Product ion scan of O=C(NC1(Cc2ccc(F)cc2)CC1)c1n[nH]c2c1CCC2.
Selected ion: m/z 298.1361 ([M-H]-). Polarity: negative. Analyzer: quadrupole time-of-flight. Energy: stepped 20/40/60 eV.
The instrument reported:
above 30% of base peak at m/z 150.068 [C7H8N3O-]; 298.136 [C17H17FN3O-].
5-30% at m/z 105.047; 107.062; 243.094 [C14H12FN2O-].
below 5% at m/z 146.036 [C7H4N3O-]; 161.060 [C8H7N3O-]; 189.091 [C10H11N3O-]; 280.124 [C17H15FN3-].
